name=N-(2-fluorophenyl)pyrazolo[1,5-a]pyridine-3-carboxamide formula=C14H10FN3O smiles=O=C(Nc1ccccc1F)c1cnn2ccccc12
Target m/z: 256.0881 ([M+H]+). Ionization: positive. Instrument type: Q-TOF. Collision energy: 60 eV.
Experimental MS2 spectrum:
MZ:145.040 height:60 assignment:C8H5N2O+
MZ:117.045 height:60 assignment:C7H5N2+
MZ:92.050 height:3 assignment:C6H6N+
MZ:90.034 height:100 assignment:C6H4N+
MZ:89.039 height:4
MZ:83.030 height:2
MZ:78.034 height:11
MZ:63.024 height:3
Ion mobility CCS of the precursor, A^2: 154.2
